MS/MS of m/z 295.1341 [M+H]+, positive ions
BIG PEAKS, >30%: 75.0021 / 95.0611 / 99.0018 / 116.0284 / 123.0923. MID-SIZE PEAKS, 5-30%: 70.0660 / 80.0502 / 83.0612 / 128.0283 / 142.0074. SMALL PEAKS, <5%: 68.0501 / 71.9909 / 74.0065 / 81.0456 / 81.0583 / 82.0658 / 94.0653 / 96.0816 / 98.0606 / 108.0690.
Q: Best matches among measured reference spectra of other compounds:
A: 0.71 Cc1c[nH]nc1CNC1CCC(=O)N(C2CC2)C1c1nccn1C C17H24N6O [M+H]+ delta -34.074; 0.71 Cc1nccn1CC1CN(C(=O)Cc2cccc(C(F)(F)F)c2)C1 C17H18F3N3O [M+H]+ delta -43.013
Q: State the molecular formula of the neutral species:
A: C12H18N6OS
Q: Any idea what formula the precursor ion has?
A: C12H19N6OS+
Q: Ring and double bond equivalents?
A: 7
Q: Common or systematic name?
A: N-(5-methyl-1,3,4-thiadiazol-2-yl)-2-{[1-(4-methyl-1H-pyrazol-1-yl)propan-2-yl]amino}acetamide
Q: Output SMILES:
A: Cc1cnn(CC(C)NCC(=O)Nc2nnc(C)s2)c1
Q: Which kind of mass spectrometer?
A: Bruker timsTOF Pro 2
Q: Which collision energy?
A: 60 eV
Q: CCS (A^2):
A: 172.0
